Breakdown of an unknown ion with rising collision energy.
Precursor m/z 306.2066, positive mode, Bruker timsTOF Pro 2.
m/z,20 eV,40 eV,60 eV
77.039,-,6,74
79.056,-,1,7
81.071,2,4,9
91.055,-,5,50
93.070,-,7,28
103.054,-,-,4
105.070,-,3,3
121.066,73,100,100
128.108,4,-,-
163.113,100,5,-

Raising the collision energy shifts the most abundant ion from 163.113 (C11H15O+) to 121.066 (C8H9O+).
Adduct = [M+H]+
Fragments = 163.113 C11H15O+; 121.066 C8H9O+; 93.070 C7H9+; 91.055 C7H7+; 77.039 C6H5+
Formula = C18H27NO3
Smiles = O(c1cc(C)ccc1CNC(=O)C1CCC(O)CC1)C(C)C
Name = 4-hydroxy-N-{[4-methyl-2-(propan-2-yloxy)phenyl]methyl}cyclohexane-1-carboxamide
